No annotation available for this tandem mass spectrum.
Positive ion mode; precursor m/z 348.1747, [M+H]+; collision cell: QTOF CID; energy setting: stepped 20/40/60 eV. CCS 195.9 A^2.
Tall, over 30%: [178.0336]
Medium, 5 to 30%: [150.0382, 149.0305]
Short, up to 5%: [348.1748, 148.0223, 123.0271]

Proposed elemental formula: C18H25N3O2S. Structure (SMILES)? Cn1c(=O)sc2cc(CNCCC(=O)NC3CCCCC3)ccc21. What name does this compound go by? N-cyclohexyl-3-{[(3-methyl-2-oxo-2,3-dihydro-1,3-benzothiazol-6-yl)methyl]amino}propanamide.
